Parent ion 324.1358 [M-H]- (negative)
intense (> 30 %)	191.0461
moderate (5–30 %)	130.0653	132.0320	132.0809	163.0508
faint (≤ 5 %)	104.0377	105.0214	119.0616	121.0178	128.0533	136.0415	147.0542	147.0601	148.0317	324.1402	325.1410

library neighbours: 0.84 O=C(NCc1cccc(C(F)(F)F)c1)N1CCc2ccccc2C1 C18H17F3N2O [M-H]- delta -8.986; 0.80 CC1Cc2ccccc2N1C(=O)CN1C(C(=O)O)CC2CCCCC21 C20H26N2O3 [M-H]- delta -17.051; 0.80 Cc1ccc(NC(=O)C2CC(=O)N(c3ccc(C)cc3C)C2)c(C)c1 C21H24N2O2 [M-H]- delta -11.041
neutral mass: 325.1426
formula: C18H19N3O3
fragments: 191.0461 C9H7N2O3-; 163.0508 C8H7N2O2-; 132.0320 C7H4N2O-
rdbe: 11
smiles: Cn1cc(C(=O)NCC(=O)N2CCCc3ccccc32)ccc1=O
name: 1-methyl-6-oxo-N-[2-oxo-2-(1,2,3,4-tetrahydroquinolin-1-yl)ethyl]-1,6-dihydropyridine-3-carboxamide
instrument: Bruker timsTOF Pro 2
collision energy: stepped 20/40/60 eV
ccs: 181.9
